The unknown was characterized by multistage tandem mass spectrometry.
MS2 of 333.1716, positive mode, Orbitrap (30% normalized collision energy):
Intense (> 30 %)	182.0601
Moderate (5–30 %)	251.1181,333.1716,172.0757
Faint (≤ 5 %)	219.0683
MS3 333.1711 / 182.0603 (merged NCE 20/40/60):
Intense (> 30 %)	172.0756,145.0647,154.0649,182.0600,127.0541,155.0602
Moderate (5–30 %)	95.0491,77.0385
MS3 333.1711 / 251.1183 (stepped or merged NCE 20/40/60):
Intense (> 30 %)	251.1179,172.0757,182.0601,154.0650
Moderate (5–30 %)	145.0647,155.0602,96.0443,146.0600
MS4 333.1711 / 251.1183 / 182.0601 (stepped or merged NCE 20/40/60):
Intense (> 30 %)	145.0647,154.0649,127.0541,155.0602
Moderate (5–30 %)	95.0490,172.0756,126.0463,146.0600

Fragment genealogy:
C20H21N4O+, minus C8H13N3 gives C12H8NO+
C20H21N4O+, minus C4H6N2 gives C16H15N2O+, minus C4H7N gives C12H8NO+
Ionization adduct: [M+H]+
From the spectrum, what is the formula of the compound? C20H20N4O
SMILES: Cc1cnn(C2CCN(C(=O)c3cncc(-c4ccccc4)c3)C2)c1
